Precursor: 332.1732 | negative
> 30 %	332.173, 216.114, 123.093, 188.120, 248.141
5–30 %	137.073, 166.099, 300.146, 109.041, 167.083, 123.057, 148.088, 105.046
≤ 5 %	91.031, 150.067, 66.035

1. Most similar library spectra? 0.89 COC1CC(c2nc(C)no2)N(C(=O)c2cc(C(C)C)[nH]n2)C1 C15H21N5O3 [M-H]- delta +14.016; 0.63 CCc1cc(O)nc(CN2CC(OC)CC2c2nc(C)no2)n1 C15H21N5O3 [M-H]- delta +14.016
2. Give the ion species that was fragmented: [M-H]-
3. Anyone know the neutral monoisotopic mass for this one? 333.1801
4. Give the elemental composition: C16H23N5O3
5. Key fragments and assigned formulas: 300.146 C15H18N5O2-, 248.141 C13H18N3O2-, 216.114 C12H14N3O-, 188.120 C11H14N3-, 166.099 C8H12N3O-, 137.073 C7H9N2O-, 123.093 C7H11N2-, 109.041 C5H5N2O-
6. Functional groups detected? amide, methoxy, pyrrolidine, pyrazole
7. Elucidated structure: COC1CC(c2nc(C)no2)N(C(=O)c2cc(CC(C)C)n[nH]2)C1
8. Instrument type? Bruker timsTOF Pro 2
9. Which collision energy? stepped 20/40/60 eV
10. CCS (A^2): 189.3
